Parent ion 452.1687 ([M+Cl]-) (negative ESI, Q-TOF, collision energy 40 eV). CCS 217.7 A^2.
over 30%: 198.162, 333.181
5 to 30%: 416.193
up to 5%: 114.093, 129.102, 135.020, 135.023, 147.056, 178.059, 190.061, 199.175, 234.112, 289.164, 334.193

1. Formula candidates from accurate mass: C18H26F3N5O3 (+1.3 ppm), C13H27ClF3N9O (+3.3 ppm), C14H31N3O11 (+8.2 ppm), C16H35NO9S (-9.5 ppm), C17H36ClNO6S (+9.9 ppm); 97 CHNOPSFCl formulas within 10 ppm
2. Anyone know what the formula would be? C18H26F3N5O3
3. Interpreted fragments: 416.193 C18H25F3N5O3-; 198.162 C10H20N3O-; 129.102 C6H13N2O-
4. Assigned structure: CCC(C)NC(=O)CN1CCN(C(=O)Nc2ccc(OCC(F)(F)F)nc2)CC1
